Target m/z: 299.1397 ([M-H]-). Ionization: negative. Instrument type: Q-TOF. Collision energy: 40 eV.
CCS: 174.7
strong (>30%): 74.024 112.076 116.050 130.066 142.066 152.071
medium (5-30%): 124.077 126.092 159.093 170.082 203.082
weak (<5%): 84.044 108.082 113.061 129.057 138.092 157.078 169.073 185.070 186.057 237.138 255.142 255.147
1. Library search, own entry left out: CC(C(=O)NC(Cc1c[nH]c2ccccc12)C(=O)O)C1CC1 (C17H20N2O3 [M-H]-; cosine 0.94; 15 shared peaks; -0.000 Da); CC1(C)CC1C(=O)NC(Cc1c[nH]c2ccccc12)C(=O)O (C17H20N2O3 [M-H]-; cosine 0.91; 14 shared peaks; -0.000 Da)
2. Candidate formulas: C17H20N2O3 (-1.4 ppm), C12H21ClN6O (+1.5 ppm), C10H25N2O6P (+6.5 ppm), C14H27ClF2S (-6.8 ppm), C16H25ClO3 (-7.5 ppm); 31 CHNOPSFCl formulas within 10 ppm
3. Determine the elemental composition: C17H20N2O3
4. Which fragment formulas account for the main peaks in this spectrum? 152.071 C8H10NO2-, 116.050 C8H6N-, 112.076 C6H10NO-
5. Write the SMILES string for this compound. O=C(NC(Cc1c[nH]c2ccccc12)C(=O)O)C1CCCC1
